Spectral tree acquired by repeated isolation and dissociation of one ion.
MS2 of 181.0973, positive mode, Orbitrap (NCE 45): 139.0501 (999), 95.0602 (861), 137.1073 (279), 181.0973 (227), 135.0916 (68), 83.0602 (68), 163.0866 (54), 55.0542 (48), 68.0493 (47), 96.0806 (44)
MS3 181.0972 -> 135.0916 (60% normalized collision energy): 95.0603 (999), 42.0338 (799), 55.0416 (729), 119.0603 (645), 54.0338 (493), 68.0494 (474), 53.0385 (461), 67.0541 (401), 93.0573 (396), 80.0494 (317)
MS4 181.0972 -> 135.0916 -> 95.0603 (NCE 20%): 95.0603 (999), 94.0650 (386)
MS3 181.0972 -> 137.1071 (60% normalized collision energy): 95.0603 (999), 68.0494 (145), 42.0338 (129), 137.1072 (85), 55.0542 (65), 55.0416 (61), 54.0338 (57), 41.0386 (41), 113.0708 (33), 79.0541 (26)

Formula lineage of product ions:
C9H13N2O2+ -(CH2O2)-> C8H11N2+ -(C3H4)-> C5H7N2+
C9H13N2O2+ -(CO2)-> C8H13N2+
How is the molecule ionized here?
[M+H]+
Which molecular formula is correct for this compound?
C9H12N2O2
Annotated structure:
Cn1nc2c(c1C(=O)O)CCCC2
